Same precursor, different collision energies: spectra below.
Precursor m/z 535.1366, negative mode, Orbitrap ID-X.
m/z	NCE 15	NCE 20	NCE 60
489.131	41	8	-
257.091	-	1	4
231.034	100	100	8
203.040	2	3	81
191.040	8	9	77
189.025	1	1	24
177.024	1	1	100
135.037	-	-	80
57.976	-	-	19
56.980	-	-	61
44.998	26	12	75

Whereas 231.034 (C10H7N4OS-) is the most intense fragment under gentle conditions, 177.024 (C7H5N4S-) prevails under harsh ones.
- Adduct: [M+HCOO]-
- Assign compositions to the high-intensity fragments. 489.131 C25H19F2N6OS-, 231.034 C10H7N4OS-, 203.040 C9H7N4S-, 191.040 C8H7N4S-, 189.025 C8H5N4S-, 177.024 C7H5N4S-, 135.037 C7H4FN2-, 57.976 CNS-
- Which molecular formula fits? C25H20F2N6OS
- Structure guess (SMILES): c1cc(F)ccc1C1=NN(C(=O)CSc2nnc(-c3ccncc3)n2C)C(c2ccc(F)cc2)C1
